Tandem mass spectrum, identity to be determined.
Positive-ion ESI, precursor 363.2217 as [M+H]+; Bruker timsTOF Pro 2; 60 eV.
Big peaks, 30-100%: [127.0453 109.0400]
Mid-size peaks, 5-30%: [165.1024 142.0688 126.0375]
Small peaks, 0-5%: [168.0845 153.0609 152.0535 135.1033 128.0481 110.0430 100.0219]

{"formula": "C19H30N4OS", "groups": "amide; pyrazole; thiazole", "smiles": "c1(C)cc(C(=O)N(C)C(C)c2sc(C(C)C)nc2C)nn1C(C)CC"}
